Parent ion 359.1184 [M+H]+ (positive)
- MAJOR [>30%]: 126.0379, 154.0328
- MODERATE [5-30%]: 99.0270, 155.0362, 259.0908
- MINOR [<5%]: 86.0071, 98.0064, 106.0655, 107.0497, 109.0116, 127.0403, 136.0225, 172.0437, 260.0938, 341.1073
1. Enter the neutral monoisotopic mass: 358.1100
2. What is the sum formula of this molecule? C17H18N4O3S
3. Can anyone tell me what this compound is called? N-{4-[(2,5-dioxoimidazolidin-1-yl)methyl]phenyl}-5-(propan-2-yl)-1,3-thiazole-4-carboxamide
4. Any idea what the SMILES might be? CC(C)c1scnc1C(=O)Nc1ccc(CN2C(=O)CNC2=O)cc1
5. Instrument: Bruker timsTOF Pro 2
6. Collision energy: 40 eV
7. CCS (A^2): 191.6
